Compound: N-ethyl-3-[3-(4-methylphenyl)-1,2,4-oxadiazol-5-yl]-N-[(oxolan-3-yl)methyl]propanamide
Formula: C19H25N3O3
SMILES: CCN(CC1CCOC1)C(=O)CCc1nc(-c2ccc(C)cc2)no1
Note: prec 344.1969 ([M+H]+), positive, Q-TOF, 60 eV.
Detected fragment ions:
72.044 13
91.054 100
115.055 12
117.070 15
133.077 50
138.043 22
144.080 23
187.087 11
